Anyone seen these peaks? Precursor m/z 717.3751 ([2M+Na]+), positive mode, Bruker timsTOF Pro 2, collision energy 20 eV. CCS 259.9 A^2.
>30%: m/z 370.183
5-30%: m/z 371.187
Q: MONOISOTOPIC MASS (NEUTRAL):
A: 347.1933
Q: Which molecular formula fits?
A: C15H24F3N5O
Q: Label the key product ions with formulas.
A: 370.183 C15H24F3N5NaO+
